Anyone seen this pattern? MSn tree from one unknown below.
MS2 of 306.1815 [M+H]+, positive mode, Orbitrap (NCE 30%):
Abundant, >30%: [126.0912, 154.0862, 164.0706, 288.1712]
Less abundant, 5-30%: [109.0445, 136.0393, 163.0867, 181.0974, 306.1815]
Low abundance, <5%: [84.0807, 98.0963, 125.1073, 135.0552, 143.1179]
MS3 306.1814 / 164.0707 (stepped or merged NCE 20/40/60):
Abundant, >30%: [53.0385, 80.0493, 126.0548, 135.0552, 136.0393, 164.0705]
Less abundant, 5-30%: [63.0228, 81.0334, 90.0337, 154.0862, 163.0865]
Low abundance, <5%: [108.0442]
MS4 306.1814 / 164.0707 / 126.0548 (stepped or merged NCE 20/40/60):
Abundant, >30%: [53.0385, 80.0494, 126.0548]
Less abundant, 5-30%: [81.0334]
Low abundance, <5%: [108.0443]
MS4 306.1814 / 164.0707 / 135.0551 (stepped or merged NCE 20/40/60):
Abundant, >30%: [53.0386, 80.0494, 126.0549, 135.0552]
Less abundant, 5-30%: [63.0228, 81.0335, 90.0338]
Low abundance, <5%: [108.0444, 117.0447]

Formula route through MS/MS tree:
C16H24N3O3+, minus C7H14N2O gives C9H10NO2+, minus C3H2 gives C6H8NO2+
Q: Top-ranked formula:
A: C16H23N3O3
Q: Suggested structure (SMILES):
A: CCOc1cccc(CC(=O)NC2CCC(=O)NC2(C)C)n1
